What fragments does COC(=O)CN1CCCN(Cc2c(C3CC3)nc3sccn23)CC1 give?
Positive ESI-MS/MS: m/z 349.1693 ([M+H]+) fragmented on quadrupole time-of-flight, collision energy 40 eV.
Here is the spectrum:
• 70.066 / 6 = C4H8N+
• 82.065 / 9 = C5H8N+
• 84.081 / 9 = C5H10N+
• 96.081 / 5 = C6H10N+
• 112.100 / 35 = C6H12N2+
• 116.072 / 8 = C5H10NO2+
• 125.108 / 4 = C7H13N2+
• 128.071 / 16 = C6H10NO2+
• 137.018 / 3 = C6H5N2S+
• 142.087 / 19 = C7H12NO2+
• 150.038 / 2
• 154.087 / 4 = C8H12NO2+
• 165.049 / 100 = C8H9N2S+
• 177.049 / 37 = C9H9N2S+
• 179.044 / 2
• 179.064 / 4 = C9H11N2S+
• 185.130 / 22 = C9H17N2O2+
• 349.169 / 5 = C17H25N4O2S+
Collision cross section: 180.4
